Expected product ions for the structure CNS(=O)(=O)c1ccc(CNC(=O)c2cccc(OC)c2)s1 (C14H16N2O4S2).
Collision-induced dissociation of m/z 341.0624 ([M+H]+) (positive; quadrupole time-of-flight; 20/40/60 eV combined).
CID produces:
77.039: I = 110 = C6H5+; 85.011: I = 71 = C4H5S+; 92.026: I = 46 = C6H4O+; 107.050: I = 153 = C7H7O+; 126.038: I = 1000; 135.045: I = 901 = C8H7O2+
152.072: I = 50 = C8H10NO2+; 190.000: I = 303 = C6H8NO2S2+
CCS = 183.8
